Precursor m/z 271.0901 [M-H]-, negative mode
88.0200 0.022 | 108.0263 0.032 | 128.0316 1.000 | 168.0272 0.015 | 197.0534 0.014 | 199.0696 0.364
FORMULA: C12H14F2N2O3
SMILES: CN(CCC(=O)O)CC(=O)Nc1cc(F)cc(F)c1
NAME: 3-({[(3,5-difluorophenyl)carbamoyl]methyl}(methyl)amino)propanoic acid
INSTRUMENT: Bruker timsTOF Pro 2
COLLISION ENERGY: 40 eV
CCS: 158.3
